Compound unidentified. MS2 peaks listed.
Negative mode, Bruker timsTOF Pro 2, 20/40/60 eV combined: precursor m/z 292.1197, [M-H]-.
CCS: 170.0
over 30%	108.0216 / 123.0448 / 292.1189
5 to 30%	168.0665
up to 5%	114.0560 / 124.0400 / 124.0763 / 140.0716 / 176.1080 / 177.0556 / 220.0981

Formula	C15H19NO5
Smiles	c1(OC(C)C(=O)NC(C(=O)O)C2CC2)ccccc1OC
